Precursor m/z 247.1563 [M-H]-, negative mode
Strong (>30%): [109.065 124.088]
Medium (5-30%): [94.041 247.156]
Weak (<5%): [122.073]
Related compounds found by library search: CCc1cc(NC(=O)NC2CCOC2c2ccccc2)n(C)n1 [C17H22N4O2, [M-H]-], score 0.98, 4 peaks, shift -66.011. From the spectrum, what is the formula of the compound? C13H20N4O. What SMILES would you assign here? CCc1cc(NC(=O)NC2CC3CC3C2)n(C)n1. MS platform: Bruker timsTOF Pro 2. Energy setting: 20/40/60 eV combined. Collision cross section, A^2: 168.4.
